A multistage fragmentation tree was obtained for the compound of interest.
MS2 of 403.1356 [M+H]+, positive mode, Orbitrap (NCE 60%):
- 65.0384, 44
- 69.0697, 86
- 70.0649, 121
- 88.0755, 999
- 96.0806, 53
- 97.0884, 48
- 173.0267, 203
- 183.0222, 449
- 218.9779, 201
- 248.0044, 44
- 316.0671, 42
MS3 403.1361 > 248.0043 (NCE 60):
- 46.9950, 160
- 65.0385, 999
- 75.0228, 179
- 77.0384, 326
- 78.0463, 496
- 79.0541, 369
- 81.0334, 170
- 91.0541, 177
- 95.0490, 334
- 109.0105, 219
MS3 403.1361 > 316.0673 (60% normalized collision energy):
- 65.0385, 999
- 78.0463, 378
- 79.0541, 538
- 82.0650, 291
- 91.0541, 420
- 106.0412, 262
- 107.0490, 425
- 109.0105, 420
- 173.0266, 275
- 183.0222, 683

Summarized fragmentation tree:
C17H27N2O5S2+ -(C9H17NO)-> C8H10NO4S2+
C17H27N2O5S2+ -(C4H9NO)-> C13H18NO4S2+
- Which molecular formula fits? C17H26N2O5S2
- Suggested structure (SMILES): CC1(N2CCOCC2)CCN(S(=O)(=O)c2cccc(S(C)(=O)=O)c2)CC1
